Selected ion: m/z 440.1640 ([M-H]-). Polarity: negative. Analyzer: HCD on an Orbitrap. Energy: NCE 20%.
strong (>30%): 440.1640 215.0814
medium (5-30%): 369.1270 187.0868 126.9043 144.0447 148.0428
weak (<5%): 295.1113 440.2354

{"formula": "C23H27N3O4S", "fragments": "369.1270 C20H21N2O3S-; 295.1113 C14H19N2O3S-; 215.0814 C12H11N2O2-; 187.0868 C11H11N2O-; 148.0428 C5H10NO2S-", "groups": "amide; sulfonamide; benzene ring; piperidine", "smiles": "CCNC(=O)C1Cc2ccccc2N1C(=O)c1ccc(S(=O)(=O)N2CCCCC2)cc1"}
